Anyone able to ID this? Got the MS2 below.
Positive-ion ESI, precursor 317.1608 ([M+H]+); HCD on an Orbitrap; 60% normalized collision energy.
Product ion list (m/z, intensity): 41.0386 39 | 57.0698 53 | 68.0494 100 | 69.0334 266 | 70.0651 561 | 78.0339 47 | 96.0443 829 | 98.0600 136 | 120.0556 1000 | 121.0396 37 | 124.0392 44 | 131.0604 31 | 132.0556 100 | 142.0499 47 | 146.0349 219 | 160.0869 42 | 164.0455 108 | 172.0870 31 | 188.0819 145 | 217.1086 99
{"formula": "C16H20N4O3", "smiles": "CC(C)(C)OC(=O)N1CCC(c2nc(-c3ccccn3)no2)C1"}
